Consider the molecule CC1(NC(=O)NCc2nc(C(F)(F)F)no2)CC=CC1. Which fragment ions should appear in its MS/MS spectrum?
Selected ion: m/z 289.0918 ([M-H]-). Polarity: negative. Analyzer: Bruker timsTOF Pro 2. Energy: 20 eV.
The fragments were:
medium (5–30 %): 71.0261	111.0175	146.0172	171.9971	246.0865
strong (> 30 %): 166.0234	192.0026	289.0927
CCS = 159.1
